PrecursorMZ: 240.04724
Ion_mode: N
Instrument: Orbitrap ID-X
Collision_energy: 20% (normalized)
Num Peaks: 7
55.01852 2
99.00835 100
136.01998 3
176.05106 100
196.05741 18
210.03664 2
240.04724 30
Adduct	[M-H]-
Neutral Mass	241.0550
Candidate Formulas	C7H8FN7S (-0.3 ppm), C5H10F2N5O2P (+2.1 ppm), C11H9F2NO3 (-2.2 ppm); 10 CHNOPSFCl formulas within 5 ppm
Formula	C11H9F2NO3
Rdbe	7
Smiles	O=C(O)C1CC(=O)N(c2c(F)cccc2F)C1
